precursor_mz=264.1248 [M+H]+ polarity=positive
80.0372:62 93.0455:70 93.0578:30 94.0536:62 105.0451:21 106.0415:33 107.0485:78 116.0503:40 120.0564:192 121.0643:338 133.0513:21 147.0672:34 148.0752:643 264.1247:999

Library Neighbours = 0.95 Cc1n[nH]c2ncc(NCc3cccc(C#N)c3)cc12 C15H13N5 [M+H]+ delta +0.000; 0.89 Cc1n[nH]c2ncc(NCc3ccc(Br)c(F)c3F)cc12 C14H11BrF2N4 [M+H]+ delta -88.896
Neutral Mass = 263.1171
Candidate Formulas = C15H13N5 (+1.6 ppm), C12H14FN5O (-2.7 ppm), C14H18ClN3 (-5.3 ppm), C9H15F2N5O2 (-7.1 ppm); 14 CHNOPSFCl formulas within 10 ppm
Formula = C15H13N5
Fragments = 148.0752 C7H8N4+, 147.0672 C7H7N4+, 120.0564 C6H6N3+, 116.0503 C8H6N+
Rdbe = 12
Groups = nitrile; benzene ring; pyridine; pyrazole
Smiles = Cc1n[nH]c2ncc(NCc3ccc(C#N)cc3)cc12
Instrument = Bruker timsTOF Pro 2
Collision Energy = stepped 20/40/60 eV
Ccs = 170.1
